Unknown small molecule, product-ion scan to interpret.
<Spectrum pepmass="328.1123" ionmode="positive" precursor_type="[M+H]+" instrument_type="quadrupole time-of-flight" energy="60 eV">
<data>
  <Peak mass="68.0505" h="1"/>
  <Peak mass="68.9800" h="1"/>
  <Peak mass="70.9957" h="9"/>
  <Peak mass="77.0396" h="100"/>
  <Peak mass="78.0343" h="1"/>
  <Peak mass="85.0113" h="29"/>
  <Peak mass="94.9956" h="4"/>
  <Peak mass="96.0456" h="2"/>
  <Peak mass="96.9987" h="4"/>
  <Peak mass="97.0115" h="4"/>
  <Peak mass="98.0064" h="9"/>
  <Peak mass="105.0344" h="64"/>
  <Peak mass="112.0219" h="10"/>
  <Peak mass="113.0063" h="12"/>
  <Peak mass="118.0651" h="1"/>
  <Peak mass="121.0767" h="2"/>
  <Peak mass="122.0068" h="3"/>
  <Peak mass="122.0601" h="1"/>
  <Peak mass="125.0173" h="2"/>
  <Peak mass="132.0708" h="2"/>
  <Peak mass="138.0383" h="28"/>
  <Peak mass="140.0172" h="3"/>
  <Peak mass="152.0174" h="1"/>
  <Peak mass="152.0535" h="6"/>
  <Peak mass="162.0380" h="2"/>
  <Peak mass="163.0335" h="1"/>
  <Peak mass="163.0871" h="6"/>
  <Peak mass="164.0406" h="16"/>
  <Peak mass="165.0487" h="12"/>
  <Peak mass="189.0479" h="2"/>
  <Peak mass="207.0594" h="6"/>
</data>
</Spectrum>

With [M+H]+ as the ion type, we get M = 328.1123 - 1.0073 = 327.1050.
The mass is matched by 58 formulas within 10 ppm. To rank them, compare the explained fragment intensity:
C14H18FN3O3S -0.8 ppm, 100%
C8H19FN7O2PS +2.3 ppm, 100%
C17H17N3O2S +2.7 ppm, 100%
C12H18ClN7S +5.3 ppm, 99%
C12H17F4N3OS +6.7 ppm, 97%
Tie-break: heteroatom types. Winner C17H17N3O2S (+2.7 ppm, RDBE 11); runner-up C14H18FN3O3S needs more element kinds.
Subformula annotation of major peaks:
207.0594 C10H11N2OS+, loss of C7H7NO
165.0487 C8H9N2S+, loss of C9H9NO2
164.0406 C8H8N2S+, loss of C9H10NO2
122.0068 C6H4NS+, loss of C11H14N2O2
112.0219 C5H6NS+, loss of C12H12N2O2
105.0344 C7H5O+, loss of C10H13N3OS; benzoyl
97.0115 C5H5S+, loss of C12H13N3O2
94.9956 C5H3S+, loss of C12H15N3O2
77.0396 C6H5+, loss of C11H13N3O2S; phenyl
Substructures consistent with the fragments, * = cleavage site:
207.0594 *CC(C)c1nc(-c2cnoc2C)cs1
122.0068 *CC(C)c1nc(*)cs1
112.0219 *c1csc(C(*)C)n1
105.0344 *C(=O)c1ccccc1
The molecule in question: N-{2-[4-(5-methyl-1,2-oxazol-4-yl)-1,3-thiazol-2-yl]propyl}benzamide (C17H17N3O2S), SMILES Cc1oncc1-c1csc(C(C)CNC(=O)c2ccccc2)n1.
